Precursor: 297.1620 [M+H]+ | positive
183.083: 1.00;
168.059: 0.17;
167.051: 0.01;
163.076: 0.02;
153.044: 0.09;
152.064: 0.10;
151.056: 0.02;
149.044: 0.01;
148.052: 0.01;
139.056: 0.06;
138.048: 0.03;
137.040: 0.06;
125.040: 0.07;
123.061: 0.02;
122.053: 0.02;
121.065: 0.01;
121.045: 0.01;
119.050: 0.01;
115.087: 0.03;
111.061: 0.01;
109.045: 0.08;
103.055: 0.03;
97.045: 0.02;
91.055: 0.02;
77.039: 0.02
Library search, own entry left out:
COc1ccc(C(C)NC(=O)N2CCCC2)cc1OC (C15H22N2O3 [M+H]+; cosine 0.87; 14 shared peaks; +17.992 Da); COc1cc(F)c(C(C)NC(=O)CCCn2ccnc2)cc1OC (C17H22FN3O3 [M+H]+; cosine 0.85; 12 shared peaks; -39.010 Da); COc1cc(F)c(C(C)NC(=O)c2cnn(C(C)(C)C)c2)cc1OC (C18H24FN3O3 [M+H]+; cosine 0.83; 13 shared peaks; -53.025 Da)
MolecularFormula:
C15H21FN2O3
Key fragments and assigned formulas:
183.083 C10H12FO2+, 168.059 C9H9FO2+, 152.064 C9H9FO+, 125.040 C7H6FO+, 109.045 C7H6F+
Identify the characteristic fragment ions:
109.045 = fluorobenzyl, 77.039 = phenyl
Proposed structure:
C=C(C)CNC(=O)NC(C)c1cc(OC)c(OC)cc1F
Annotated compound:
1-[1-(2-fluoro-4,5-dimethoxyphenyl)ethyl]-3-(2-methylprop-2-en-1-yl)urea
MS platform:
Bruker timsTOF Pro 2
Energy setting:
stepped 20/40/60 eV
